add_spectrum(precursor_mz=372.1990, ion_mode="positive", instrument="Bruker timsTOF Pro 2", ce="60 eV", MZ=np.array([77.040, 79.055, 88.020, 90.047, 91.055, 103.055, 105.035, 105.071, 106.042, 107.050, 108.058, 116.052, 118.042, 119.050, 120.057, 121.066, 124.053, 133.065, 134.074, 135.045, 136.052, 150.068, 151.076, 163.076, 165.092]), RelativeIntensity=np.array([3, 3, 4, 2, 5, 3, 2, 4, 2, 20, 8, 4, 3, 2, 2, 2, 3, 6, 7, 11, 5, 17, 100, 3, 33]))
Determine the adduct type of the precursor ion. [M+H]+. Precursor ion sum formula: C19H28F2NO4+. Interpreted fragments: 136.052 C8H8O2+, 105.071 C5H10FO+, 91.055 C4H8FO+. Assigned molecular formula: C19H27F2NO4. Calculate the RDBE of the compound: 6. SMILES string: c1(OC)cc(C(CC)(CC)C(=O)N2CCC(OC(F)F)C2)ccc1OC.
